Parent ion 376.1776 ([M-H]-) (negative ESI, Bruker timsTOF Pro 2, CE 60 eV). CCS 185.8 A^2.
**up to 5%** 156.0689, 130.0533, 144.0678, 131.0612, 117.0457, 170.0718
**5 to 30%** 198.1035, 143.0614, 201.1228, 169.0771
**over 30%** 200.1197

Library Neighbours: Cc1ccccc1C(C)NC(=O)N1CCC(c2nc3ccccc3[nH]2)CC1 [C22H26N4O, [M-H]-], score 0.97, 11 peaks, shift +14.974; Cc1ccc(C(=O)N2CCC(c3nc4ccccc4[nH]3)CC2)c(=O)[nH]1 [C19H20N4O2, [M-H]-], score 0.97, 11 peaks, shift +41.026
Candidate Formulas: C21H23N5O2 (-0.8 ppm), C14H28F4N3O2P (-1.7 ppm), C10H28FN7O5S (-2.1 ppm), C19H28N3O3P (-5.2 ppm), C16H29FN3O4P (-8.2 ppm); 58 CHNOPSFCl formulas within 10 ppm
Formula: C21H23N5O2
Fragments: 200.1197 C12H14N3-, 198.1035 C12H12N3-, 143.0614 C9H7N2-
Smiles: NC(=O)c1ccc(CNC(=O)N2CCC(c3nc4ccccc4[nH]3)CC2)cc1
